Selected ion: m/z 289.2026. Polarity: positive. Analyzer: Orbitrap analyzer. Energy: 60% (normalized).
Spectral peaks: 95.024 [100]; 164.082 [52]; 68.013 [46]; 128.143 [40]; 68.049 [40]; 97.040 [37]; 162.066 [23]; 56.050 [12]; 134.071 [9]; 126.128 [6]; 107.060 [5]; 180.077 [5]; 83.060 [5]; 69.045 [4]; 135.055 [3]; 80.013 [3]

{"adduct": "[M+H]+", "neutral_mass": "288.1950", "precursor_ion": "C16H25N4O+", "fragments": "164.082 C8H10N3O+; 162.066 C8H8N3O+; 134.071 C7H8N3+; 128.143 C8H18N+; 126.128 C8H16N+; 68.049 C4H6N+; 68.013 C3H2NO+; 56.050 C3H6N+", "formula": "C16H24N4O", "rdbe": "7", "groups": "amide; aniline nitrogen; piperidine; pyrimidine", "smiles": "CCC1(C)CCN(C(=O)c2cnc(C3CC3)nc2N)CC1"}
